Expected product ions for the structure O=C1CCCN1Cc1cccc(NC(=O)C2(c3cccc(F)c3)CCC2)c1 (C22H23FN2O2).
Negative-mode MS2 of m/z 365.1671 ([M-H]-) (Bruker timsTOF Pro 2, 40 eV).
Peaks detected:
strong (>30%): 121.0460 [C8H6F-] 149.0775 [C10H10F-]
medium (5-30%): 101.0395 [C8H5-] 337.1358 [C20H18FN2O2-]
weak (<5%): 135.0243 147.0604 [C10H8F-]
Ion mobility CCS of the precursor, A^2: 195.7
